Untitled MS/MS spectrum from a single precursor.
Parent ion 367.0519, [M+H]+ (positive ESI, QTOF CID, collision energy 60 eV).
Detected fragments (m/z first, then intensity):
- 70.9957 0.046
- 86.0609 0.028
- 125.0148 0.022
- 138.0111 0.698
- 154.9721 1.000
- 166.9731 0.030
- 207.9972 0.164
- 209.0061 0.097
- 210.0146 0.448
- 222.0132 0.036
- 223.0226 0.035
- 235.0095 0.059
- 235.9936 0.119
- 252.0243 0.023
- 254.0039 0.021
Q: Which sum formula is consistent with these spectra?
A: C16H15ClN2O4S
Q: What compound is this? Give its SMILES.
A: Cc1nc(-c2cccc(Cl)c2)sc1C(=O)N1CCOC(C(=O)O)C1
